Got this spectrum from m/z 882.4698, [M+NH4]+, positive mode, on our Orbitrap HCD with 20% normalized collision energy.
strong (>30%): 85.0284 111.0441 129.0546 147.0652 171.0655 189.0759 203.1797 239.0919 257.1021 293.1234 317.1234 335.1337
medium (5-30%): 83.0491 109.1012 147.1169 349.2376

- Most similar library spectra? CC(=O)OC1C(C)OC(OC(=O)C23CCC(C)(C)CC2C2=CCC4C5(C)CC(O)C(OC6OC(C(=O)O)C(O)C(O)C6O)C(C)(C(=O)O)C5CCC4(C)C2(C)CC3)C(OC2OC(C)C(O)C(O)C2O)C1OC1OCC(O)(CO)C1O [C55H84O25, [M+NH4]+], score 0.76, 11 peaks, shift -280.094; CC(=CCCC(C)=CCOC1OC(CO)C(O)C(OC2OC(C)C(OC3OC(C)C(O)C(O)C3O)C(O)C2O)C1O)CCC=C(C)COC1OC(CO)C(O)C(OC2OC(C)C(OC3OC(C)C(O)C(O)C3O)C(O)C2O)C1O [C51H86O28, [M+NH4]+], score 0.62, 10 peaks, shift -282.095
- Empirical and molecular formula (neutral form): C41H68O19
- Propose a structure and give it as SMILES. C=CC(C)(O)CCC=C(C)CCC=C(C)COC1OC(C)C(OC2OC(C)C(OC3OC(C)C(OC4OC(C)C(OC(C)=O)C(O)C4O)C(O)C3O)C(O)C2O)C(O)C1O
